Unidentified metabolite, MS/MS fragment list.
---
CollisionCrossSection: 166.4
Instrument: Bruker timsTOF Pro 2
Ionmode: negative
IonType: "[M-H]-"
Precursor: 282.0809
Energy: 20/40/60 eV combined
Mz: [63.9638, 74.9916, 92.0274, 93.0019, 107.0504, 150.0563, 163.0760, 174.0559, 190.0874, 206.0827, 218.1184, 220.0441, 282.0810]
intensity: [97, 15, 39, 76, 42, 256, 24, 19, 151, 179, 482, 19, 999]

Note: [M-H]- assumed; M = 282.0809 + 1.0073 = 283.0882 Da.
Candidates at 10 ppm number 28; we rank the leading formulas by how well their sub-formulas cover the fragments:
C13H17NO4S +1.2 ppm, 87%
C7H18N5O3PS +4.9 ppm, 80%
C8H18ClN5O2S +4.2 ppm, 62%
C8H12F3N5O3 -3.7 ppm, 52%
Formula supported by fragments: C13H17NO4S, +1.2 ppm, RDBE 6.
Breaking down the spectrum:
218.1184 C13H16NO2-, loss of sulfur dioxide (O2S)
190.0874 C11H12NO2-, loss of C2H4O2S
150.0563 C8H8NO2-, loss of C5H8O2S
107.0504 C7H7O-, loss of C6H9NO3S
93.0019 C2H5O2S-, loss of C11H11NO2
92.0274 C6H4O-, loss of C7H12NO3S
63.9638 O2S-, loss of C13H16NO2
Possible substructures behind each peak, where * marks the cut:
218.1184 *CCC(NC(=O)c1cccc(OC)c1)C(*)C
150.0563 *NC(=O)c1cccc(OC)c1
107.0504 *c1cccc(OC)c1
92.0274 *Oc1cccc(*)c1
The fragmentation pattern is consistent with COc1cccc(C(=O)NC2CCS(=O)(=O)C2C)c1, formula C13H17NO4S.
